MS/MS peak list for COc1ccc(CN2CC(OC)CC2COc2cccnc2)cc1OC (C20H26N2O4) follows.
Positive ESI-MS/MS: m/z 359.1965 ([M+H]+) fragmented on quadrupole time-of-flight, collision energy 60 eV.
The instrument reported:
INTENSE: 107.0496 151.0758 | MODERATE: 79.0544 90.0469 91.0543 105.0340 106.0418 108.0569 135.0445 136.0528 | FAINT: 77.0388 118.0418
